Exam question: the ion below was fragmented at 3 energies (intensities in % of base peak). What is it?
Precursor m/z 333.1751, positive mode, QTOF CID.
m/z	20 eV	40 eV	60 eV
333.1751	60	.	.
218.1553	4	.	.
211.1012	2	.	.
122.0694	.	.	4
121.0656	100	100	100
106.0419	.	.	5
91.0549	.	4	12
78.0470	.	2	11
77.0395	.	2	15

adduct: [M+H]+
fragments: 121.0656 C8H9O+; 91.0549 C7H7+; 78.0470 C6H6+; 77.0395 C6H5+
formula: C17H24N4OS
smiles: COc1ccc(CN2CCC(CNc3nnc(C)s3)CC2)cc1
